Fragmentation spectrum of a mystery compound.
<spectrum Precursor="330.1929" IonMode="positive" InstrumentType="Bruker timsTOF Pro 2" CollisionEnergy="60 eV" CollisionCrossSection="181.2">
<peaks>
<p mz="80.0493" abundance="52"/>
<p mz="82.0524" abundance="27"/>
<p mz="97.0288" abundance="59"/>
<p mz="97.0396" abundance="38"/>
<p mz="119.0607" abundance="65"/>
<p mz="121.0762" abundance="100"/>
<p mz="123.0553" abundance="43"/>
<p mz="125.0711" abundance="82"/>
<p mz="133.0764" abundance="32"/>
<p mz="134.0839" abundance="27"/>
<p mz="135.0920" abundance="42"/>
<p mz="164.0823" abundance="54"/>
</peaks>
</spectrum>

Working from [M+H]+: M = 330.1929 - 1.0073 = 329.1856 Da.
Neutral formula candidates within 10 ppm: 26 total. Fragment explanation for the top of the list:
C17H23N5O2 +1.4 ppm, 100%
C14H24FN5O3 -2.1 ppm, 100%
C15H28N3O3P -3.7 ppm, 100%
C16H28ClN3O2 -4.2 ppm, 76%
C14H27N5O2S -8.9 ppm, 100%
Parsimony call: C17H23N5O2 (+1.4 ppm, RDBE 9) beats C14H24FN5O3, which covers the fragments equally but needs more heteroatom kinds.
Fragment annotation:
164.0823 C8H10N3O+, loss of C9H14N2O
135.0920 C8H11N2+, loss of C9H13N3O2
125.0711 C6H9N2O+, loss of C11H15N3O
123.0553 C6H7N2O+, loss of C11H17N3O
121.0762 C7H9N2+, loss of C10H15N3O2
119.0607 C7H7N2+, loss of C10H17N3O2
97.0396 C4H5N2O+, loss of C13H19N3O
97.0288 C5H5O2+, loss of C12H19N5
80.0493 C5H6N+, loss of C12H18N4O2
Putative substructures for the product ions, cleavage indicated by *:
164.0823 *C(=O)Nc1cc(CC)nc(C)n1
125.0711 *OC(*)c1nccn1CC
123.0553 *OC(*)c1nccn1CC
121.0762 *c1cc(CC)nc(C)n1
The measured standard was (2R,3R)-2-(1-ethyl-1H-imidazol-2-yl)-N-(6-ethyl-2-methylpyrimidin-4-yl)oxolane-3-carboxamide (C17H23N5O2), SMILES CCc1cc(NC(=O)C2CCOC2c2nccn2CC)nc(C)n1.
